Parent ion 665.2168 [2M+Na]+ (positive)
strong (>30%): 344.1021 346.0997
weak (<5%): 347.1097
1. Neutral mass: 321.1132
2. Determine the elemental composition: C17H20ClNO3
3. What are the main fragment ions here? 344.1021 C17H20ClNNaO3+
4. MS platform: Bruker timsTOF Pro 2
5. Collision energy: 20 eV
6. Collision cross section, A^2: 254.7
